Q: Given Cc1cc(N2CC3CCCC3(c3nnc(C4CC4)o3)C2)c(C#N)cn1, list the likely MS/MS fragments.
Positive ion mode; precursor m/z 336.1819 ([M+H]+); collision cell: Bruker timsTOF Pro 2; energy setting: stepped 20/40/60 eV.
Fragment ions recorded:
MZ	Abundance	ion
336.183	100	C19H22N5O+
269.140	21	C15H17N4O+
226.134	5	C14H16N3+
146.072	18	C8H8N3+
134.072	16	C7H8N3+
133.065	3
119.061	3	C7H7N2+
118.053	4	C7H6N2+
